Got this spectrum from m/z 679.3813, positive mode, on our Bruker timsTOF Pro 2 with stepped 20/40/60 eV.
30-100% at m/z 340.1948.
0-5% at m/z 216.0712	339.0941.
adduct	[2M+H]+
formula	C18H29NO3S
smiles	O=C(C(C1CCC1)C1CCC1)N1CCCC2(CCS(=O)(=O)C2)C1
name	7-(2,2-dicyclobutylacetyl)-2lambda6-thia-7-azaspiro[4.5]decane-2,2-dione
